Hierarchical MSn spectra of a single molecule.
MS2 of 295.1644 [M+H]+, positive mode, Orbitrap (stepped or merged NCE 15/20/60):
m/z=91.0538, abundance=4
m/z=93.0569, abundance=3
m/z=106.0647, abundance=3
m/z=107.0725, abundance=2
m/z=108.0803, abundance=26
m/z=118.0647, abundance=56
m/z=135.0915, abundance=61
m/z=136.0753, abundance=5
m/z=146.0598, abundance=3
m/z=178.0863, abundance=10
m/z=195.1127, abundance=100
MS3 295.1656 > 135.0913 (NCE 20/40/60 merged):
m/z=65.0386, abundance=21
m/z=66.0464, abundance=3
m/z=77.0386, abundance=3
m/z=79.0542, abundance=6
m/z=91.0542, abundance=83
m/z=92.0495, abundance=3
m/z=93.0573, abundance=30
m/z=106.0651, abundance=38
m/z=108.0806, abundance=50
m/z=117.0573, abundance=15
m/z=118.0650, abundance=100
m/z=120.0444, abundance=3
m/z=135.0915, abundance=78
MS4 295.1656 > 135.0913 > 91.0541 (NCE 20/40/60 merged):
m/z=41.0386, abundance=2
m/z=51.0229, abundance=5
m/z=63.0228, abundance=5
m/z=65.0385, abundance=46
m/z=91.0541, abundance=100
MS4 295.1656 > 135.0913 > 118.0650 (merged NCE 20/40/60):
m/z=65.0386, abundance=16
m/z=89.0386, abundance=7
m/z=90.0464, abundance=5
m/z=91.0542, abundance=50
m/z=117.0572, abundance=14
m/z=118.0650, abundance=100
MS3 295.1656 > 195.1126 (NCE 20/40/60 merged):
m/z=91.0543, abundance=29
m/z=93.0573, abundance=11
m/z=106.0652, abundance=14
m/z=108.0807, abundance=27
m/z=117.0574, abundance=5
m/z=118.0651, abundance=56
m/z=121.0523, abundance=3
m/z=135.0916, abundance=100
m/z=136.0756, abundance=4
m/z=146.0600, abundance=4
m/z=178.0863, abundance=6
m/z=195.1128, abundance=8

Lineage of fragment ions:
C15H23N2O4+ -(C7H12O4)-> C8H11N2+ -(CH4N2)-> C7H7+
C15H23N2O4+ -(C7H12O4)-> C8H11N2+ -(H3N)-> C8H8N+
C15H23N2O4+ -(C5H8O2)-> C10H15N2O2+
{"formula": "C15H22N2O4", "name": "Methyl 3-(3-aminophenyl)-2-((tert-butoxycarbonyl)amino)propanoate", "smiles": "COC(=O)C(Cc1cccc(N)c1)NC(=O)OC(C)(C)C"}
